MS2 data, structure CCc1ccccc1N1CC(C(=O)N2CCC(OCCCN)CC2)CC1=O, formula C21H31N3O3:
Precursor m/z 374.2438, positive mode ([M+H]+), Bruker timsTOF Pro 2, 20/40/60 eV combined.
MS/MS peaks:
84.081, 15; 112.039, 3; 118.066, 6; 119.073, 31
134.097, 57; 140.071, 6; 146.097, 3; 158.081, 10
166.087, 7; 170.094, 2; 188.108, 3; 241.156, 5
299.176, 4; 374.245, 100
CCS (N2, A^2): 187.3
